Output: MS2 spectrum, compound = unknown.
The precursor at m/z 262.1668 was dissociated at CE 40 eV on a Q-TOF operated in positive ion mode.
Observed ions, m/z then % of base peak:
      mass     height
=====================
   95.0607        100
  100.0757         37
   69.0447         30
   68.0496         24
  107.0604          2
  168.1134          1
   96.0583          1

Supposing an [M+H]+ ion, M works out to 262.1668 - 1.0073 = 261.1595 Da.
10 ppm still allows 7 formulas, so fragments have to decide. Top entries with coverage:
C13H19N5O +2.2 ppm, 100%
C10H20FN5O2 -2.2 ppm, 99%
C11H24N3O2P -4.2 ppm, 99%
C12H24ClN3O -4.8 ppm, 47%
Coverage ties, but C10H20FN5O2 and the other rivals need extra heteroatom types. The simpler C13H19N5O is right (+2.2 ppm; RDBE 7).
Fragment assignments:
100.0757 C5H10NO+, loss of C8H10N4
95.0607 C5H7N2+, loss of C8H13N3O
69.0447 C3H5N2+, loss of C10H15N3O
68.0496 C4H6N+, loss of C9H14N4O
Candidate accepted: COC1CC(c2ncc[nH]2)N(Cc2c[nH]nc2C)C1, C13H19N5O.
